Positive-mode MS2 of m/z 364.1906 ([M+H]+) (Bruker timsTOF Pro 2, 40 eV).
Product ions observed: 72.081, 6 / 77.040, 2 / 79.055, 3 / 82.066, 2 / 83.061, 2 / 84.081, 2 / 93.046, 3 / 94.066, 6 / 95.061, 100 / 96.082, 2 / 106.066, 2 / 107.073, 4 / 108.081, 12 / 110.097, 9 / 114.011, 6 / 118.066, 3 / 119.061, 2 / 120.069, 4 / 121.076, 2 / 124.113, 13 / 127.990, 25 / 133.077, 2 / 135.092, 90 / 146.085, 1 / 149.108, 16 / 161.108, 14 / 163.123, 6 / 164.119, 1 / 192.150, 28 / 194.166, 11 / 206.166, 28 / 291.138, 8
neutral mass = 363.1826
formula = C18H26ClN5O
fragments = 206.166 C12H20N3+, 192.150 C11H18N3+, 135.092 C8H11N2+, 127.990 C5H3ClNO+, 95.061 C5H7N2+
smiles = CCN1CCCC(CN(C)C(=O)c2cc(Cl)c[nH]2)C1c1cnn(C)c1
